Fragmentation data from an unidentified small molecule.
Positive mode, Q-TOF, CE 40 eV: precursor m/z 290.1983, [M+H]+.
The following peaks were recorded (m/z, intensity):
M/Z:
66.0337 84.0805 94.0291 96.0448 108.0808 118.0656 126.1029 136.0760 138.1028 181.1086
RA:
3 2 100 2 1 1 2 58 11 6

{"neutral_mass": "289.1903", "precursor_ion": "C15H24N5O+", "formula": "C15H23N5O", "smiles": "CC(C)c1nnc(CNC(=O)c2cccn2C(C)C)n1C"}
